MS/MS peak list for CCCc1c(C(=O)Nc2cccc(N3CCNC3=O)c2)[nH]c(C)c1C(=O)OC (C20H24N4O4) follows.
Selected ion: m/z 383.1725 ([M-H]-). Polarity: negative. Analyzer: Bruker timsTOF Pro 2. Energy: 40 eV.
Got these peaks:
```
133.077 [3] [C8H9N2-]
148.076 [4] [C9H10NO-]
150.056 [4] [C8H8NO2-]
151.064 [5]
165.080 [14]
176.083 [22] [C9H10N3O-]
180.103 [100] [C10H14NO2-]
240.114 [5] [C14H14N3O-]
295.119 [10] [C16H15N4O2-]
296.129 [7]
340.167 [14] [C19H22N3O3-]
383.174 [32] [C20H23N4O4-]
```
Collision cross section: 204.2
